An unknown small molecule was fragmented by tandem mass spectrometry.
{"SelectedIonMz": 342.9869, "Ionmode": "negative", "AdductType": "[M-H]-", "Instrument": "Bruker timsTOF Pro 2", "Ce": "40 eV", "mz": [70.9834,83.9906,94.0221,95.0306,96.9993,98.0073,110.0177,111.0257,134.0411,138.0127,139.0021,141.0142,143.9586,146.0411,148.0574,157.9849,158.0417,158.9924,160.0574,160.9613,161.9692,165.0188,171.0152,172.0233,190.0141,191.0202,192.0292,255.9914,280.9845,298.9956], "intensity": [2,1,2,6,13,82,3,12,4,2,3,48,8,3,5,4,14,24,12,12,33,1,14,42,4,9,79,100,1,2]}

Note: [M-H]- assumed; M = 342.9869 + 1.0073 = 343.9942 Da.
At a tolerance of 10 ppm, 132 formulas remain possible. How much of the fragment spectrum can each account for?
C11H7F2N4O3PS -0.8 ppm, 78%
C7H8Cl2F2N8S +1.2 ppm, 78%
C12H9FN2O5S2 +1.4 ppm, 93%
C8H14ClN4O3PS2 +2.4 ppm, 80%
C8H14ClN4O3PS2 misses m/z 95.0306; C12H9FN2O5S2 gets it as C6H4F-.
The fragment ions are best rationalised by C12H9FN2O5S2 (delta +1.4 ppm, RDBE 9).
Explained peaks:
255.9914 C10H7FNO2S2-, loss of C2HNO3
161.9692 C4H4NO2S2-, loss of C8H4FNO3
160.9613 C4H3NO2S2-, loss of C8H5FNO3
158.9924 C6H4FO2S-, loss of C6H4N2O3S
143.9586 C4H2NOS2-, loss of C8H6FNO4
111.0257 C6H4FO-, loss of C6H4N2O4S2
98.0073 C4H4NS-, loss of C8H4FNO5S
96.9993 C4H3NS-, loss of C8H5FNO5S
95.0306 C6H4F-, loss of C6H4N2O5S2
Record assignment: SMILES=NC(=O)c1sccc1NS(=O)(=O)c1cc(F)cc(C(=O)O)c1; formula=C12H9FN2O5S2
